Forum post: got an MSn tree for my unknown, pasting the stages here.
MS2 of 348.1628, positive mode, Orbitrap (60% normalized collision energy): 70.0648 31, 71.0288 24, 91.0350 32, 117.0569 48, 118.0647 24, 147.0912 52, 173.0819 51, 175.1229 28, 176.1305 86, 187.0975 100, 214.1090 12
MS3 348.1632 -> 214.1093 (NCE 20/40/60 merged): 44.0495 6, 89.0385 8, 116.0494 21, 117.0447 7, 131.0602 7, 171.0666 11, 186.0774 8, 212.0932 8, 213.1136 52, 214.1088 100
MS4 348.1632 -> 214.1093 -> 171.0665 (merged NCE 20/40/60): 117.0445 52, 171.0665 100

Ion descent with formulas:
C17H20F2N5O+ -(C6H8F2O)-> C11H12N5+ -(C2H5N)-> C9H7N4+
Precursor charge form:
[M+H]+
Molecular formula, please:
C17H19F2N5O
Library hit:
2,2-difluoro-1-{4-[3-(pyridin-3-yl)-1H-pyrazol-5-yl]piperazin-1-yl}pent-4-en-1-one
Write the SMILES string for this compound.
c1ccncc1-c1cc(N2CCN(C(=O)C(F)(F)CC=C)CC2)n[nH]1
